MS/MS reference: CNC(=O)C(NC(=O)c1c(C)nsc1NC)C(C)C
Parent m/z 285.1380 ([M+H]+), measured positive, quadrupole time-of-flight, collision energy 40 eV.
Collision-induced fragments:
[[72.081, 2%]; [86.006, 3%]; [114.001, 8%]; [128.017, 4%]; [155.028, 100%]; [208.091, 2%]; [226.102, 6%]]
CCS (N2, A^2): 166.9
